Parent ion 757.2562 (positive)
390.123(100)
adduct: [2M+Na]+
formula: C20H18FN3O3
fragments: 390.123 C20H18FN3NaO3+
rdbe: 13
instrument: Bruker timsTOF Pro 2
collision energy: 40 eV
ccs: 264.5
